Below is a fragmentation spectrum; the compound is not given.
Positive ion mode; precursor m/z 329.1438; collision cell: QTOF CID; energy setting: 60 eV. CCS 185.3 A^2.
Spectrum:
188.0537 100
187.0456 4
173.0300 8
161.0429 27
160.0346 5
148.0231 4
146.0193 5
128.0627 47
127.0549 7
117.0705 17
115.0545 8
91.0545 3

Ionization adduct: [M+H]+. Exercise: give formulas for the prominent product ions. 188.0537 C11H10NS+; 187.0456 C11H9NS+; 173.0300 C10H7NS+; 128.0627 C10H8+; 127.0549 C10H7+; 117.0705 C9H9+; 115.0545 C9H7+; 91.0545 C7H7+. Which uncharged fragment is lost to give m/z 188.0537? C6H11N3O. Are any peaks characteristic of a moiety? 91.0545 = benzyl/tropylium. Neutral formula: C17H20N4OS. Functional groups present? tertiary amine; urea; benzene ring; thiazole. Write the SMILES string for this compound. Cc1ncsc1-c1ccc(CN2CC(N3CCNC3=O)C2)cc1.
